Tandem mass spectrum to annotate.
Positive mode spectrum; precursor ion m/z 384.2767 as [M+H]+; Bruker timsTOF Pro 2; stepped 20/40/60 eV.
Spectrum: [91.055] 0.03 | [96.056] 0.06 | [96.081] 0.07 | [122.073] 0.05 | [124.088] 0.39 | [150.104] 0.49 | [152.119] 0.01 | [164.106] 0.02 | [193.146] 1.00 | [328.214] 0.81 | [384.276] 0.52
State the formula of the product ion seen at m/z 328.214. C18H26N5O+
Mass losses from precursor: C4H8 (butene) to 328.214
Do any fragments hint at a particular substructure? 91.055 = benzyl/tropylium
Determine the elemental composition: C22H33N5O
IHD? 9
SMILES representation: CCn1cnnc1C1CCCN(CC(=O)N(Cc2ccccc2)C(C)(C)C)C1
